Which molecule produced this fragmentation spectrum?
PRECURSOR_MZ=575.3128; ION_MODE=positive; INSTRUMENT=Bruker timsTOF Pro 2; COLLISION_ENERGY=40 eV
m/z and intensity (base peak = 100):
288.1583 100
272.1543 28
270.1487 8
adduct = [2M+H]+
neutral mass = 287.1521
precursor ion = C34H43N2O6+
fragments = 288.1583 C17H22NO3+, 270.1487 C17H20NO2+
formula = C17H21NO3
rdbe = 8
groups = carboxylic acid, amide, benzene ring, piperidine
smiles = Cc1ccccc1CC(=O)N1CCC2(CC1)CC2C(=O)O
